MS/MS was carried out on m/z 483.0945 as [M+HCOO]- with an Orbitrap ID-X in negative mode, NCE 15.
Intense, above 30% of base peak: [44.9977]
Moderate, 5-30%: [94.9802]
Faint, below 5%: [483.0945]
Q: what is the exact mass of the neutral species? 438.0973. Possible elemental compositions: C12H21Cl2N10O2P (-0.1 ppm), C19H17F3N4O3S (-2.4 ppm), C10H19F4N8O3PS (-2.6 ppm), C19H14F4N4O4 (+2.7 ppm); 152 CHNOPSFCl formulas within 5 ppm. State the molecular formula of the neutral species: C19H17F3N4O3S. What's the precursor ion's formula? C20H18F3N4O5S-. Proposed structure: c1(-c2cn(C3CCN(S(=O)(=O)c4ccc(OC(F)(F)F)cc4)C3)nn2)ccccc1.
